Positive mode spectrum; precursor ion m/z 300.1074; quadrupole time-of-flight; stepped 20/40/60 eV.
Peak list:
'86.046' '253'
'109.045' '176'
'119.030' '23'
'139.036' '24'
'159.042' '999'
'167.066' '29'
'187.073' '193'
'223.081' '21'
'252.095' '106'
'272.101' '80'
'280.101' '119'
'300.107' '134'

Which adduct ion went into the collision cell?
[M+H]+
Which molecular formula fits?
C12H12F3N5O
Propose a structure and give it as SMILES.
CCC(C(=O)Nc1nnn[nH]1)c1cccc(C(F)(F)F)c1
